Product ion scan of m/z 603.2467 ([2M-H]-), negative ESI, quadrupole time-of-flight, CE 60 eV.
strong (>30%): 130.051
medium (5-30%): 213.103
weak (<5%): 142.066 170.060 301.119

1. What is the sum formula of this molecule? C16H18N2O4
2. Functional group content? carboxylic acid, amide, benzene ring, indole, morpholine
3. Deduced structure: Cc1cccc2c(CC(=O)N3CCOC(C(=O)O)C3)c[nH]c12
4. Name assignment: 4-[2-(7-methyl-1H-indol-3-yl)acetyl]morpholine-2-carboxylic acid
